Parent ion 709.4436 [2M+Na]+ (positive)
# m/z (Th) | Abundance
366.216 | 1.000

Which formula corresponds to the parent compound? C20H29N3O2
What's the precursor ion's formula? C40H58N6NaO4+
Fragment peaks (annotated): 366.216 C20H29N3NaO2+
Which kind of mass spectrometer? Bruker timsTOF Pro 2
CE: 60 eV
CCS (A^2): 273.8
